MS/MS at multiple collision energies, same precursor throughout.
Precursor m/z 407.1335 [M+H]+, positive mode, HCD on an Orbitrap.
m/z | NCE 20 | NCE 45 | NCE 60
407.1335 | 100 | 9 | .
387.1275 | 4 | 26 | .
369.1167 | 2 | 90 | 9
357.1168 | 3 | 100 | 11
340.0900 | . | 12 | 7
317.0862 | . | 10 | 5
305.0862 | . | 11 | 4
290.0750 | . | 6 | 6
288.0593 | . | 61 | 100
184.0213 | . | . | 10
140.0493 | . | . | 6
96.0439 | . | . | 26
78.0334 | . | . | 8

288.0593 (C17H10N3S+) becomes the base peak at high energy, while 407.1335 (C22H20FN4OS+) holds that role at low energy.
Peak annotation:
387.1275 C22H19N4OS+, 369.1167 C22H17N4S+, 357.1168 C21H17N4S+, 340.0900 C21H14N3S+, 288.0593 C17H10N3S+, 96.0439 C5H6NO+
State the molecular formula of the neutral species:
C22H19FN4OS
SMILES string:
OCC1(F)CCN(c2nc(-c3ccccn3)nc3scc(-c4ccccc4)c23)C1
